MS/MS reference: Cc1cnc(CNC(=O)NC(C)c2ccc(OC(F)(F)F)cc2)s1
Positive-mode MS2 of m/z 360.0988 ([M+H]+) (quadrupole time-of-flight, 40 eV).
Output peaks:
85.0113 2%; 103.0547 9%; 112.0220 100%; 123.0609 3%; 129.0485 10%; 155.0276 2%; 189.0527 27%
CCS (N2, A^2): 177.2
